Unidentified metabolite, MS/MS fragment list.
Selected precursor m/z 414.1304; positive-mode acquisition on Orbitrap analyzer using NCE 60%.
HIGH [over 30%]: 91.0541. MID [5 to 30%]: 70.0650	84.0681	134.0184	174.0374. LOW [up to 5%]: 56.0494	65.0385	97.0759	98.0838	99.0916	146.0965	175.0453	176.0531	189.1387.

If [M+H]+ is correct, the neutral compound is 414.1304 - 1.0073 = 413.1231 Da.
Formula: C21H23N3O2S2, -0.1 ppm, RDBE 12 (one of 90 candidates at 5 ppm).
Formulas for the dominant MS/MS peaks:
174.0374 C10H8NS+, loss of C11H16N2O2S
99.0916 C5H11N2+, loss of C16H13NO2S2
91.0541 C7H7+, loss of C14H17N3O2S2; benzyl/tropylium
84.0681 C4H8N2+, loss of C17H16NO2S2
70.0650 C4H8N+, loss of C17H16N2O2S2
Assign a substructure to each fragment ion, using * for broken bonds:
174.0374 *Cc1nc(-c2ccccc2)cs1
99.0916 *CN1CCN(*)CC1
91.0541 *Cc1ccccc1
84.0681 *N1CCN(*)CC1
Match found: C21H23N3O2S2 / O=S(=O)(Cc1ccccc1)N1CCN(Cc2nc(-c3ccccc3)cs2)CC1
